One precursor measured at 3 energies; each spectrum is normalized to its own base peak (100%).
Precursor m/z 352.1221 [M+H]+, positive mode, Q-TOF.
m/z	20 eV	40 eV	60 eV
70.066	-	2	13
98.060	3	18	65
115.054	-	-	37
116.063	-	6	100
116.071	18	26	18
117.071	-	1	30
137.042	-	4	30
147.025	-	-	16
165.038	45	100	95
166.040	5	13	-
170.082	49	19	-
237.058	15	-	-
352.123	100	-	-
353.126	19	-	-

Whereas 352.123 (C17H22NO5S+) is the most intense fragment under gentle conditions, 116.063 (C9H8+) prevails under harsh ones.
FRAGMENTS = 237.058 C12H13O3S+, 170.082 C8H12NO3+, 165.038 C9H9OS+, 147.025 C9H7S+, 137.042 C8H9S+, 117.071 C9H9+, 116.071 C5H10NO2+, 116.063 C9H8+
FORMULA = C17H21NO5S
NAME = 1-[3-(2,3-dihydro-1H-indene-5-sulfonyl)propanoyl]pyrrolidine-3-carboxylic acid
SMILES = O=C(O)C1CCN(C(=O)CCS(=O)(=O)c2ccc3c(c2)CCC3)C1
